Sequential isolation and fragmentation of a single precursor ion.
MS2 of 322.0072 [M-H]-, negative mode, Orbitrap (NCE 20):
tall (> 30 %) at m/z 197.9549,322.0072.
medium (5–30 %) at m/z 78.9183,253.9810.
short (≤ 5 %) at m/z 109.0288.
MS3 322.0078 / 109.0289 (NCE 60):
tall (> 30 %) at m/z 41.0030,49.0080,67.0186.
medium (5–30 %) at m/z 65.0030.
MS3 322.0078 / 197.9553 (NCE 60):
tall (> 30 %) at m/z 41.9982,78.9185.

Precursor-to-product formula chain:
C14H13BrNO3-, minus C8H8BrNO gives C6H5O2-
C14H13BrNO3-, minus C7H8O2 gives C7H5BrNO-
{"formula": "C14H14BrNO3", "smiles": "O=C(NCCC(O)c1ccoc1)c1cccc(Br)c1"}
